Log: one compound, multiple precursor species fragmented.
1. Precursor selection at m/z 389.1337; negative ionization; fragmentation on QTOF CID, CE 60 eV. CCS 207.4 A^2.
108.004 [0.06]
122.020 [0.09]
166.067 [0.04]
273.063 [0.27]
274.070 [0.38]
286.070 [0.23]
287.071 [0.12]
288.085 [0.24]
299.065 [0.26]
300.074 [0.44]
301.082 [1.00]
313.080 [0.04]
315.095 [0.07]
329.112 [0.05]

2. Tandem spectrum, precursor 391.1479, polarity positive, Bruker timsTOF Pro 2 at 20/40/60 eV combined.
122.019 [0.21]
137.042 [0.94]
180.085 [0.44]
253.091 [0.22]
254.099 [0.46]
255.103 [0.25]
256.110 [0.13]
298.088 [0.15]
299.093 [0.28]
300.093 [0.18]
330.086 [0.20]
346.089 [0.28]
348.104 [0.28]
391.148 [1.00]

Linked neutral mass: 390.1410 from 389.1337 as [M-H]-; 390.1406 from 391.1479 as [M+H]+
Formula: C23H22N2O2S
Fragments: from the [M+H]+ precursor, 348.104 C21H18NO2S+; 346.089 C21H16NO2S+; 256.110 C19H14N+; 255.103 C19H13N+; 122.019 C7H6S+
Smiles: CCN1CC(=Cc2ccc(SC)cc2)c2nc3ccccc3c(C(=O)O)c2C1
